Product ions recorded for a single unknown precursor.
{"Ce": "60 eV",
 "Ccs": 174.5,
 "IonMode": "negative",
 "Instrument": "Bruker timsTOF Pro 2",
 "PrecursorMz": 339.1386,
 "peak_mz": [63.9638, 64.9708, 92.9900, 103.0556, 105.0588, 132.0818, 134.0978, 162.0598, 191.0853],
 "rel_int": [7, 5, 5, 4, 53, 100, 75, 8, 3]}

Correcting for [M-H]-, the parent compound comes out at 339.1386 + 1.0073 = 340.1459 Da.
We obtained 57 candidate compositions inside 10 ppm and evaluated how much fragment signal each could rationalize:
C16H24N2O4S +0.6 ppm, 100%
C9H19ClF2N10 +2.4 ppm, 96%
C10H25N6O3PS +3.6 ppm, 100%
C9H21FN8O3S +5.1 ppm, 100%
Parsimony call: C16H24N2O4S (+0.6 ppm, RDBE 6) beats C10H25N6O3PS, which covers the fragments equally but needs more heteroatom kinds.
Top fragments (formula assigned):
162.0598 C6H12NO2S-, loss of C10H11NO2
134.0978 C9H12N-, loss of C7H11NO4S
132.0818 C9H10N-, loss of C7H13NO4S
105.0588 C7H7N-, loss of C9H16NO4S
63.9638 O2S-, loss of C16H23N2O2
Identified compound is 3-{3-[(azepane-1-sulfonyl)(methyl)amino]phenyl}propanoic acid; C16H24N2O4S; CN(c1cccc(CCC(=O)O)c1)S(=O)(=O)N1CCCCCC1
